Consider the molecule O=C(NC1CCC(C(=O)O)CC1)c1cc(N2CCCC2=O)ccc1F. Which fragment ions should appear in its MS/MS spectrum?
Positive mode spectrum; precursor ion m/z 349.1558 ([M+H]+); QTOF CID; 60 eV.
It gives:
peak	m/z	intensidade [%]	atribuição
1	79.0546	10	C6H7+
2	81.0701	14	C6H9+
3	83.0295	8
4	103.0547	7
5	109.0455	13	C7H6F+
6	111.0247	6
7	122.0405	27	C7H5FN+
8	123.0483	9	C7H6FN+
9	130.0658	16
10	133.0454	7	C9H6F+
11	135.0484	15	C8H6FN+
12	136.0559	9	C8H7FN+
13	150.0354	73	C8H5FNO+
14	150.0719	12	C9H9FN+
15	178.0669	100	C10H9FNO+
16	206.0620	65	C11H9FNO2+
Ion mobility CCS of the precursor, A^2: 179.2
